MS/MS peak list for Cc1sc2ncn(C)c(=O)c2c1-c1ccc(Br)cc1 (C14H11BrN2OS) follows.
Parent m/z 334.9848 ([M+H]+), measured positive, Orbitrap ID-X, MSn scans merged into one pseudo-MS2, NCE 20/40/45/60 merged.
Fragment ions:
42.034 [5]
81.033 [5]
154.065 [6]
159.026 [4]
171.026 [56]
179.027 [6]
186.037 [14]
198.037 [34]
214.032 [14]
215.040 [30]
239.027 [4]
241.043 [4]
255.059 [100]
256.066 [74]
334.985 [99]
